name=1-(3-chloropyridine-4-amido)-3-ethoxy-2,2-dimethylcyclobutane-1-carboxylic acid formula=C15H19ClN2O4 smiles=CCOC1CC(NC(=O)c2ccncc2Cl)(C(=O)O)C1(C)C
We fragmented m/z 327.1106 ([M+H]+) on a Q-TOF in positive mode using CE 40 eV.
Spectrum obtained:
"MZ","Int.","annotation"
"97.065","3","C6H9O+"
"111.995","4","C5H3ClN+"
"113.003","24",""
"114.011","24","C5H5ClN+"
"119.061","13",""
"128.027","9",""
"139.990","14","C6H3ClNO+"
"140.998","20",""
"142.005","9","C6H5ClNO+"
"155.037","100","C7H8ClN2+"
"181.017","9","C8H6ClN2O+"
